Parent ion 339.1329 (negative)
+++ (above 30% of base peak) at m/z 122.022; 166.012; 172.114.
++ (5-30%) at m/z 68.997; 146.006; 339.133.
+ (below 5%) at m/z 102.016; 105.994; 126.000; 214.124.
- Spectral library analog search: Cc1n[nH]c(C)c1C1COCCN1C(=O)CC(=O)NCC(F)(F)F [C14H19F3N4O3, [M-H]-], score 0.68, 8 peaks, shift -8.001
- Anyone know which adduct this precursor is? [M-H]-
- Formulas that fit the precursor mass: C9H21ClF4N6O (+0.1 ppm), C17H19F3N2O2 (+0.9 ppm), C14H26ClFN2O2S (+4.2 ppm); 62 CHNOPSFCl formulas within 10 ppm
- Elemental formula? C17H19F3N2O2
- Translate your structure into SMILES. O=C(CC(=O)N1CC2(CCCC2)c2ccccc21)NCC(F)(F)F
- Which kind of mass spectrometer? Bruker timsTOF Pro 2
- Energy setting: 20/40/60 eV combined
- CCS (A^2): 183.2
